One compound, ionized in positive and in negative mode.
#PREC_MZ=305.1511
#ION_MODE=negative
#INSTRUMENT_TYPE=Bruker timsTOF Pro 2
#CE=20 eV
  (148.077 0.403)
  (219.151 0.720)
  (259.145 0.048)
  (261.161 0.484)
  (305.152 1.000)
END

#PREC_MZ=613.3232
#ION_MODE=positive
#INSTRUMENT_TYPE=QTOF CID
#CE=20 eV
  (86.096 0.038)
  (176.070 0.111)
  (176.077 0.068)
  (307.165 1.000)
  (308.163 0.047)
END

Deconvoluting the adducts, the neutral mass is 306.1584 from 305.1511 as [M-H]-, 306.1580 from 613.3232 as [2M+H]+.
Q: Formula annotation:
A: C16H22N2O4
Q: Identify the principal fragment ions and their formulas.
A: from the [2M+H]+ precursor, 307.165 C16H23N2O4+; 176.070 C10H10NO2+; 86.096 C5H12N+
Q: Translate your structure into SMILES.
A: CCCCC(NC(=O)c1cc(NC(C)=O)ccc1C)C(=O)O
